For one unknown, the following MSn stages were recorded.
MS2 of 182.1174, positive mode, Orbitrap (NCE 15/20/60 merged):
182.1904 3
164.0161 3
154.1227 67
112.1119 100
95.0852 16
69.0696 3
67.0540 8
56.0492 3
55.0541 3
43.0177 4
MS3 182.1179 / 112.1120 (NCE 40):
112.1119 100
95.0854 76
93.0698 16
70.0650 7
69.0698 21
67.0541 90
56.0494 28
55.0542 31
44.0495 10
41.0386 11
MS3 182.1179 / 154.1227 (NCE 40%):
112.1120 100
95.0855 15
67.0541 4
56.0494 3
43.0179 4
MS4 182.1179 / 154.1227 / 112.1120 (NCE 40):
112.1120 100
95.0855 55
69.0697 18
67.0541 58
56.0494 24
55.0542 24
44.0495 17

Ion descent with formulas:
C10H16NO2+, minus C3H2O2 gives C7H14N+
C10H16NO2+, minus CO gives C9H16NO+, minus C2H2O gives C7H14N+
What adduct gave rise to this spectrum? [M+H-H2O]+. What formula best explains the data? C10H17NO3. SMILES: CC(=O)NC1(C(=O)O)CCCCCC1. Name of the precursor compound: 1-acetamidocycloheptane-1-carboxylic acid.
